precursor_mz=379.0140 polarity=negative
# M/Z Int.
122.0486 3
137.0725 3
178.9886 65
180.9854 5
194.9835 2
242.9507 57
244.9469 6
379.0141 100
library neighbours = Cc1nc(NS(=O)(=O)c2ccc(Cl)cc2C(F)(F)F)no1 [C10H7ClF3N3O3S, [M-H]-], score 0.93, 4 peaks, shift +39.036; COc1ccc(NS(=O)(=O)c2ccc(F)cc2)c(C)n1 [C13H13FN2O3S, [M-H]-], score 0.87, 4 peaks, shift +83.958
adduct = [M-H]-
formula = C14H12ClF3N2O3S
groups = sulfonamide; benzene ring; pyridine; trifluoromethyl; aryl chloride
smiles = Cc1ccn(C)c(=O)c1NS(=O)(=O)c1cc(Cl)cc(C(F)(F)F)c1
instrument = Bruker timsTOF Pro 2
collision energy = stepped 20/40/60 eV
ccs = 176.3
